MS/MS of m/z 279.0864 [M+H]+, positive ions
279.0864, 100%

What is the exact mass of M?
278.0790
Which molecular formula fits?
C14H14O6
Precursor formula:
C14H15O6+
MS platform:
Orbitrap ID-X
Energy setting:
NCE 20%
